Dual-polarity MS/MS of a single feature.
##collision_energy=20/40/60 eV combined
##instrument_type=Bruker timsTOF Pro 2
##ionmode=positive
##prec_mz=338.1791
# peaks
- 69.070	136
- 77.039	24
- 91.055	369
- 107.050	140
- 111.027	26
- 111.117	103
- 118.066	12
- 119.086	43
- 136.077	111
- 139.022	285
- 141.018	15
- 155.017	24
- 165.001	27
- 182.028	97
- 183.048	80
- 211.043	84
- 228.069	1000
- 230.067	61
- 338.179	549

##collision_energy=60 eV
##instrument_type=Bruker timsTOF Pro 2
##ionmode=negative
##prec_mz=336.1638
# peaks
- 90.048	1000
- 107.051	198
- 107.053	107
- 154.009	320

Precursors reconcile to 337.1718 from 338.1791 as [M+H]+, 337.1711 from 336.1638 as [M-H]-.
Neutral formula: C18H27NO3S
Label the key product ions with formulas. from the [M+H]+ precursor, 228.069 C10H14NO3S+; 139.022 C7H7OS+; 107.050 C7H7O+; 91.055 C7H7+; 69.070 C5H9+
Putative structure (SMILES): CCS(=O)(=O)c1ccc(CC(=O)NC2C(C)CCCC2C)cc1
